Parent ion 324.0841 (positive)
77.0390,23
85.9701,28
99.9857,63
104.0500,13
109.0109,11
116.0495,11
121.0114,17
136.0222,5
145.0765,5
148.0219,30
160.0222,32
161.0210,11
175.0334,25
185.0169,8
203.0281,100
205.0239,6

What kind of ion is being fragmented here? [M+H]+. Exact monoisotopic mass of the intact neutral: 323.0762. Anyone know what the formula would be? C14H17N3O2S2. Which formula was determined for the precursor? C14H18N3O2S2+. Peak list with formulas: 203.0281 C10H7N2OS+, 185.0169 C10H5N2S+, 175.0334 C9H7N2S+, 160.0222 C9H6NS+, 77.0390 C6H5+. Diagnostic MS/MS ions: 77.0390 = phenyl. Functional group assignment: urea, benzene ring. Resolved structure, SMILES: CC(CS(C)=O)NC(=O)Nc1cc(-c2ccccc2)ns1. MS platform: Bruker timsTOF Pro 2. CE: 60 eV. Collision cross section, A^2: 174.1.
